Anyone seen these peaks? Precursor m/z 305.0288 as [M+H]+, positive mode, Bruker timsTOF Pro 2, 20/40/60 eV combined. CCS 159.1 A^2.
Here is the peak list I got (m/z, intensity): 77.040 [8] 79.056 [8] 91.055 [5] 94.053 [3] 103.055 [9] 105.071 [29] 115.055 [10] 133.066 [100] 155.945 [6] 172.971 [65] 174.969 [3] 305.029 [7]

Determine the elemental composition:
C14H13BrN2O
Predicted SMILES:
OC1Cc2ccccc2C1Nc1ccc(Br)cn1
